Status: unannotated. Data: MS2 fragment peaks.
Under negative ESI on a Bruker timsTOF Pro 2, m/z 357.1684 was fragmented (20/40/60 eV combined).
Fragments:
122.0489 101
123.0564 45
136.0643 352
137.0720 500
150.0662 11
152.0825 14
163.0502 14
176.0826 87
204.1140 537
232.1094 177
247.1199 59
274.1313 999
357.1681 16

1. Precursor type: [M-H]-
2. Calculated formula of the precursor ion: C17H21N6O3-
3. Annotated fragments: 274.1313 C13H16N5O2-, 204.1140 C11H14N3O-, 137.0720 C7H9N2O-
4. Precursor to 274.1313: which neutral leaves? C4H5NO
5. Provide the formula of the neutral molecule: C17H22N6O3
6. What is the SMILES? CCc1cc(O)nc(CN2CCCC2c2nc(C(=O)NC3CC3)no2)n1
